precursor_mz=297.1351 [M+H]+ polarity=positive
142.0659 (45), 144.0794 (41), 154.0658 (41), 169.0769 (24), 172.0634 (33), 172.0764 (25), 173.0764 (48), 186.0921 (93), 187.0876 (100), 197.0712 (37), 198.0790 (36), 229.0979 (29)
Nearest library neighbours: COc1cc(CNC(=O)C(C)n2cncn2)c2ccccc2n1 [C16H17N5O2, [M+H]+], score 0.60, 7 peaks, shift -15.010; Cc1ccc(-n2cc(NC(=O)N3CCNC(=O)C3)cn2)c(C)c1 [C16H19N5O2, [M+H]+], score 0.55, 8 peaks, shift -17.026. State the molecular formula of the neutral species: C16H16N4O2. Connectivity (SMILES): COc1cc(CNC(=O)Cn2cccn2)c2ccccc2n1. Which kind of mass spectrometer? Bruker timsTOF Pro 2. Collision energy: 40 eV. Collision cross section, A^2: 165.2.
